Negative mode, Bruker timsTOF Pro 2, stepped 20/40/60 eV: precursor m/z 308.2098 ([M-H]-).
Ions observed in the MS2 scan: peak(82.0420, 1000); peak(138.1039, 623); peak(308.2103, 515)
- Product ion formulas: 138.1039 C7H12N3-; 82.0420 C3H4N3-
- Which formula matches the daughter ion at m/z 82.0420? C3H4N3-
- Determine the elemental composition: C15H27N5O2
- Key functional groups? tertiary amine; urea; morpholine; pyrazole
- Tentative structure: c1(NC(=O)NC(C)CN2CCOCC2)ccnn1C(C)(C)C
